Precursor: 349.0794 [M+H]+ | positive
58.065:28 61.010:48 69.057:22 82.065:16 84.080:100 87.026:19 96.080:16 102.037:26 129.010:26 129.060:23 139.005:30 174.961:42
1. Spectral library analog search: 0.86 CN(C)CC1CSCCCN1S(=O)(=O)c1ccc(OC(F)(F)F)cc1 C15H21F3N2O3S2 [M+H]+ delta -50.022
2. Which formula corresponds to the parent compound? C14H21ClN2O2S2
3. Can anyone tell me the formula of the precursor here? C14H22ClN2O2S2+
4. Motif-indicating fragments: 58.065 = dimethyliminium
5. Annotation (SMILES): CN(C)CC1CSCCCN1S(=O)(=O)c1cccc(Cl)c1
6. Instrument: Orbitrap ID-X
7. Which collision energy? 60% (normalized)
